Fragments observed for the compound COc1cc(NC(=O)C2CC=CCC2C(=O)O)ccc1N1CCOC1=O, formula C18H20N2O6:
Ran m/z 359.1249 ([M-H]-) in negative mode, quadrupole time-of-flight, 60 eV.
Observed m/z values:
mz = np.array([79.0541, 103.0306, 105.0462, 106.0421, 106.0538, 107.0506, 107.0614, 131.0616, 133.0412, 146.0490, 148.0284, 148.0642, 159.0198, 161.0718, 175.0514, 187.0517, 207.0769, 241.0995])
intensity = np.array([5.3, 6.1, 22.4, 6.2, 6.7, 20.7, 10.3, 8.2, 100.0, 28.8, 17.7, 19.1, 5.8, 7.8, 47.2, 4.4, 7.7, 21.7])
annotation = ["C6H7-", "", "C6H5N2-", "C7H6O-", "C6H6N2-", "C7H7O-", "C6H7N2-", "C8H7N2-", "C7H5N2O-", "C8H6N2O-", "C7H4N2O2-", "C8H8N2O-", "C8H3N2O2-", "C9H9N2O-", "C9H7N2O2-", "C10H7N2O2-", "C10H11N2O3-", "C14H13N2O2-"]
